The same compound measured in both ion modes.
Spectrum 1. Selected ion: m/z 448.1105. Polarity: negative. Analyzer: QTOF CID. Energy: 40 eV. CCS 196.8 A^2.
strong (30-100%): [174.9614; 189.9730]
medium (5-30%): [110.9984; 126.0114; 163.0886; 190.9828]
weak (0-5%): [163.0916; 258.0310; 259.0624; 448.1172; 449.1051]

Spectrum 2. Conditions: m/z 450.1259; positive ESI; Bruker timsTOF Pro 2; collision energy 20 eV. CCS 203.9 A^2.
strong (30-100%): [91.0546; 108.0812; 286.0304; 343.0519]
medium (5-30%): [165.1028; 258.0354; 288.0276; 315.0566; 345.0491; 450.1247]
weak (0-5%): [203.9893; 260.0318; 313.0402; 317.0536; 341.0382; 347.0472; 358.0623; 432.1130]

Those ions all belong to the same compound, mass 449.1178 from 448.1105 as [M-H]-, 449.1186 from 450.1259 as [M+H]+.
Formula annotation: C21H24ClN3O4S. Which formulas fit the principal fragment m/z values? from the [M+H]+ precursor, 343.0519 C14H16ClN2O4S+; 315.0566 C13H16ClN2O3S+; 286.0304 C12H13ClNO3S+; 108.0812 C7H10N+; 91.0546 C7H7+. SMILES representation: O=C(CNC(=O)C1CCN(S(=O)(=O)c2ccc(Cl)cc2)CC1)NCc1ccccc1.
